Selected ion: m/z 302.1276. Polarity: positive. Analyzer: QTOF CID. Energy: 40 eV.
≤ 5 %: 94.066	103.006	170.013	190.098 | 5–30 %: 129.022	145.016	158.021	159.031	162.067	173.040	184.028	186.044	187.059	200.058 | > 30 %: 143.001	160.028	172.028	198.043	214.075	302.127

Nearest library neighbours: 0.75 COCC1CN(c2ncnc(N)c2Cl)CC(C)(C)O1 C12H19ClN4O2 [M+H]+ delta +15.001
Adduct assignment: [M+H]+
Computed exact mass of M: 301.1193
Formula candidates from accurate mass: C13H20ClN3O3 (+3.3 ppm), C12H20N3O4P (+3.9 ppm), C10H24ClN3O3S (-7.9 ppm); 32 CHNOPSFCl formulas within 10 ppm
Give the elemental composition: C13H20ClN3O3
What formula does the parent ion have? C13H21ClN3O3+
Functional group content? methoxy; morpholine; pyrimidine; aryl chloride
Structure, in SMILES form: COCC1CN(c2nc(OC)ncc2Cl)CC(C)(C)O1
